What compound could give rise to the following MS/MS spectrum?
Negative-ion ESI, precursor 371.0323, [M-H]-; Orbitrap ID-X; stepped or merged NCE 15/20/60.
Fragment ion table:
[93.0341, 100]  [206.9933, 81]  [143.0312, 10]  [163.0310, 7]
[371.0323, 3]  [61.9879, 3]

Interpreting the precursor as [M-H]- gives M = 371.0323 + 1.0073, i.e. 372.0396 Da.
Accurate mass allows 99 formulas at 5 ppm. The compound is C15H11F3N2O4S (+1.1 ppm, 10 rings plus double bonds).
Working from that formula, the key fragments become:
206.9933 C7H5F2O3S-, loss of C8H5FN2O
163.0310 C8H4FN2O-, loss of C7H6F2O3S
143.0312 C7H5F2O-, loss of C8H5FN2O3S
93.0341 C6H5O-, loss of C9H5F3N2O3S
The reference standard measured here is 4-[2-(difluoromethoxy)benzenesulfonyl]-8-fluoro-1,2,3,4-tetrahydroquinoxalin-2-one, C15H11F3N2O4S, O=C1CN(S(=O)(=O)c2ccccc2OC(F)F)c2cccc(F)c2N1.
Alternative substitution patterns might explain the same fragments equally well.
